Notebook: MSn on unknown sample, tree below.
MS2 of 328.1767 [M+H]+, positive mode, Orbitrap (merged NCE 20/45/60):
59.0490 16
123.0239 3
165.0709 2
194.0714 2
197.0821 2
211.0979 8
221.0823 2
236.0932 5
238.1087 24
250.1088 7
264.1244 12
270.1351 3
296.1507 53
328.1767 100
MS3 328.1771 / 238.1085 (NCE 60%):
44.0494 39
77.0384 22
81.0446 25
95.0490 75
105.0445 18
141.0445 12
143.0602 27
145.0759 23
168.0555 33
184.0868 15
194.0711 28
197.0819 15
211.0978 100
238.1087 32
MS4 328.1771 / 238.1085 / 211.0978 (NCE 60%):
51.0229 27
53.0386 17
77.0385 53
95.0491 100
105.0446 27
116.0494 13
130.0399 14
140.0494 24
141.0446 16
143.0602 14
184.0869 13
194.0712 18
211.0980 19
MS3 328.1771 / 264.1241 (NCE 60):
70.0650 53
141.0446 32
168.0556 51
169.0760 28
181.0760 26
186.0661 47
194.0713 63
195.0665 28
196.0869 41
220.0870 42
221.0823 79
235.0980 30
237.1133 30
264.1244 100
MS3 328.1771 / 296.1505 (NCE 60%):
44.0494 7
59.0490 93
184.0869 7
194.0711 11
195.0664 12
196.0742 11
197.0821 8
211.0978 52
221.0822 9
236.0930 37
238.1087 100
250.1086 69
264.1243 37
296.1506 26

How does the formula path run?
C17H22N5O2+, minus C4H10O2 gives C13H12N5+, minus CHN gives C12H11N4+
C17H22N5O2+, minus C2H8O2 gives C15H14N5+
C17H22N5O2+, minus CH4O gives C16H18N5O+
Formula: C17H21N5O2
Smiles: COCCN(CCOC)c1ncnc2c1cnn2-c1ccccc1
